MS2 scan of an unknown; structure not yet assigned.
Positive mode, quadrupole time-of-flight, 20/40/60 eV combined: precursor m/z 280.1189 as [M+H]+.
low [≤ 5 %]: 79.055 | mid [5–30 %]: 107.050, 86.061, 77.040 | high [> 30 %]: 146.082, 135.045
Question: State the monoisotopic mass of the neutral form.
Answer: 279.1107
Question: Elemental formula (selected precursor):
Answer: C14H18NO5+
Question: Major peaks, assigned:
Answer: 146.082 C6H12NO3+; 135.045 C8H7O2+; 107.050 C7H7O+; 86.061 C4H8NO+; 79.055 C6H7+; 77.040 C6H5+
Question: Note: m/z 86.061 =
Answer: C4H8NO+
Question: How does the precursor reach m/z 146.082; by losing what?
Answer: C8H6O2
Question: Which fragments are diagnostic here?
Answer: 77.040 = phenyl
Question: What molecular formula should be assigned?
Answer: C14H17NO5
Question: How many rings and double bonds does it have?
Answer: 7
Question: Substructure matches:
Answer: carboxylic acid; amide; phenol; benzene ring; morpholine
Question: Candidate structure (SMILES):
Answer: Cc1ccc(C(=O)N2CCOCC2CC(=O)O)c(O)c1
